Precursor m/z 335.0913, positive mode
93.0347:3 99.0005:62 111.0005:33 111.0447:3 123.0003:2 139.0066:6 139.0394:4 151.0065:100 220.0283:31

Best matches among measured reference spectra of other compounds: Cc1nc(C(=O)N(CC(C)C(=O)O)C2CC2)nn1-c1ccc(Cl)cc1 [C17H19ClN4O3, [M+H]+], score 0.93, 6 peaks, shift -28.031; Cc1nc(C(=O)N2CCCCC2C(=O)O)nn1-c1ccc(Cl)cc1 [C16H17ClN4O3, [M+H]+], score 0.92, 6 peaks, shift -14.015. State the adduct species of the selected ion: [M+H]+. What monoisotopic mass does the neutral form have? 334.0833. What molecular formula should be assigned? C15H15ClN4O3. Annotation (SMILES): C(=O)(c1nc(C)n(-c2ccc(Cl)cc2)n1)N1CCCC1C(=O)O. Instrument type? Bruker timsTOF Pro 2. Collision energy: 60 eV. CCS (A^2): 177.2.
